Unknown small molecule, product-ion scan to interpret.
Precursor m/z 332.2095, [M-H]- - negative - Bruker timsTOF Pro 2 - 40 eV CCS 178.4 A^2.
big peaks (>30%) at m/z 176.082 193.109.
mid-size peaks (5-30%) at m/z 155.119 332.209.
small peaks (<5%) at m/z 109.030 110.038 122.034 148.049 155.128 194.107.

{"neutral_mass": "333.2165", "formula": "C17H27N5O2", "groups": "amide, tertiary amine, piperidine", "smiles": "CC1CCN(CC(=O)NC2CCCN(c3ncc[nH]c3=O)C2)CC1"}
